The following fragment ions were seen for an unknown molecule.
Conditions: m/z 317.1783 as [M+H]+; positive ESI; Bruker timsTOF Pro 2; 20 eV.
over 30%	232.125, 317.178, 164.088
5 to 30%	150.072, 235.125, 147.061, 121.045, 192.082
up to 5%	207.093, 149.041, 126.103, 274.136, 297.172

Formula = C17H21FN4O
Smiles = Cc1cnn(CCNC(C(=O)NC2CC2)c2ccc(F)cc2)c1
